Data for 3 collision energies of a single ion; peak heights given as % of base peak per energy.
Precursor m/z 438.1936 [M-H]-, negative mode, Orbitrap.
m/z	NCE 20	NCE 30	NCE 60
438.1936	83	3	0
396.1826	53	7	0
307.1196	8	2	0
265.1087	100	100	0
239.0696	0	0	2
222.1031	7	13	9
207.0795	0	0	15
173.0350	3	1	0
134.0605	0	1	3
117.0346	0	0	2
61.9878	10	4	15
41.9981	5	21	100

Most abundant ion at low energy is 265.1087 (C15H13N4O-); at high energy it is 41.9981 (CNO-).
Question: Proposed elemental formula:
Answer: C26H25N5O2
Question: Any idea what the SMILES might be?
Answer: CC(=O)N1CCC(NC(=O)c2cc(-c3ccccc3)nc3c2c(C)nn3C)c2ccccc21
